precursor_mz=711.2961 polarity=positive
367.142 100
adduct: [2M+Na]+
formula: C22H20N2O2
fragments: 367.142 C22H20N2NaO2+
instrument: Bruker timsTOF Pro 2
collision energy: 20 eV
ccs: 258.5
